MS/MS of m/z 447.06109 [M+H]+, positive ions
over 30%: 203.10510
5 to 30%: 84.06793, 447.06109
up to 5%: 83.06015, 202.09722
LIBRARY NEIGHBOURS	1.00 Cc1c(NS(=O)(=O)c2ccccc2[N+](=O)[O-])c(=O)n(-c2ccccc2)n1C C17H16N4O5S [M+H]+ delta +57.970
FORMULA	C19H18N4O3S3
FRAGMENTS	203.10510 C11H13N3O+; 202.09722 C11H12N3O+; 84.06793 C4H8N2+; 83.06015 C4H7N2+
SMILES	CSc1nc2ccc(S(=O)(=O)Nc3c(C)n(C)n(-c4ccccc4)c3=O)cc2s1
INSTRUMENT	Orbitrap ID-X
COLLISION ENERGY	20% (normalized)
